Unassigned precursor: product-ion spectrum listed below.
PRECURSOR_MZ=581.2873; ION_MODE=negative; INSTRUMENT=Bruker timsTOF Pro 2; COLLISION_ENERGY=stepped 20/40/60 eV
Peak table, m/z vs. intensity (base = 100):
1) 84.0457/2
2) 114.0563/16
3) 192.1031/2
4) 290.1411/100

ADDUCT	[2M-H]-
FORMULA	C16H21NO4
SMILES	Cc1cccc(CC(CNC(=O)C2CCOC2)C(=O)O)c1
NAME	2-[(3-methylphenyl)methyl]-3-[(oxolan-3-yl)formamido]propanoic acid
